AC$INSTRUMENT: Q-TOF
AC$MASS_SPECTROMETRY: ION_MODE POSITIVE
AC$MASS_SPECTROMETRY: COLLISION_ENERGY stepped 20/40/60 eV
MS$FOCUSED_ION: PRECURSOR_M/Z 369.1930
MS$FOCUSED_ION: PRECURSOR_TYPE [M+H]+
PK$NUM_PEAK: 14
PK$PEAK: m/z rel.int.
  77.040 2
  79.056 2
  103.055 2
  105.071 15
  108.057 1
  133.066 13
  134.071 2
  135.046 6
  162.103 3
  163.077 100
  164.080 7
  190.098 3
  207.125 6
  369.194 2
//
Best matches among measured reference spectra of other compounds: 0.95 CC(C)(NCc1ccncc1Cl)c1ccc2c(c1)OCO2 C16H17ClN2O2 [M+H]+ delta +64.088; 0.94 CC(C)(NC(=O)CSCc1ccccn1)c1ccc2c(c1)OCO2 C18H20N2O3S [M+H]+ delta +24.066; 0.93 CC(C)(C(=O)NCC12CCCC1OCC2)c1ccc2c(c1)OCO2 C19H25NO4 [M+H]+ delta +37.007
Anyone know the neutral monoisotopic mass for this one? 368.1848
Which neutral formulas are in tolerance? C17H25FN4O4 (-0.7 ppm), C17H31ClF2N2S (-2.0 ppm), C20H24N4O3 (+2.4 ppm); 58 CHNOPSFCl formulas within 10 ppm
Suggest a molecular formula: C20H24N4O3
Major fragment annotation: 207.125 C10H15N4O+; 190.098 C10H12N3O+; 163.077 C10H11O2+; 133.066 C9H9O+; 105.071 C8H9+
If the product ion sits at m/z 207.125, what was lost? C10H10O2
Proposed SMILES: c1cnc(N2CCC(C(=O)NC(C)(C)c3ccc4c(c3)OCO4)CC2)nc1
Identify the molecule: N-[2-(1,3-dioxaindan-5-yl)propan-2-yl]-1-(pyrimidin-2-yl)piperidine-4-carboxamide
